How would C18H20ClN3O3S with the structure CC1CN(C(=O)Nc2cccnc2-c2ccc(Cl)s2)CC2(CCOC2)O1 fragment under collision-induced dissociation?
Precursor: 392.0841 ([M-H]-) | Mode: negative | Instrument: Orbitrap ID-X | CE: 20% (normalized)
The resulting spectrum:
MAJOR [above 30% of base peak]: 392.0837 [C18H19ClN3O3S-]
MODERATE [5-30%]: 85.0290 [C4H5O2-],208.9939 [C9H6ClN2S-]
MINOR [below 5%]: 173.0172 [C9H5N2S-],356.1068 [C18H18N3O3S-]
